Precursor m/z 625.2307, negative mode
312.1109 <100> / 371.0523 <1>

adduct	[2M-H]-
formula	C15H15N5O3
fragments	312.1109 C15H14N5O3-
instrument	Bruker timsTOF Pro 2
collision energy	20 eV
ccs	249.3
